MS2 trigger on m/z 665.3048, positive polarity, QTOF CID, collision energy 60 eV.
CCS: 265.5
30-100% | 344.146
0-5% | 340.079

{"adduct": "[2M+Na]+", "neutral_mass": "321.1576", "formula": "C17H23NO5", "precursor_ion": "C34H46N2NaO10+", "rdbe": "7"}
